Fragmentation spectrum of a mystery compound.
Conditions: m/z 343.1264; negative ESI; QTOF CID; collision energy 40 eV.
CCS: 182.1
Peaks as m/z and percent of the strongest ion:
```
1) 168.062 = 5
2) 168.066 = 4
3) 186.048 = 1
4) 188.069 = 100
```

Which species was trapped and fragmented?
[M-H]-
Annotated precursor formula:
C16H18F3N2O3-
Which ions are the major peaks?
188.069 C9H9F3N-; 168.066 C8H10NO3-; 168.062 C9H8F2N-
Write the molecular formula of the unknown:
C16H19F3N2O3
Functional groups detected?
carboxylic acid; amide; pyridine; piperidine; trifluoromethyl
Identify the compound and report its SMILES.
CC(C)(C(=O)N1CCCC(C(=O)O)C1)c1cccc(C(F)(F)F)n1
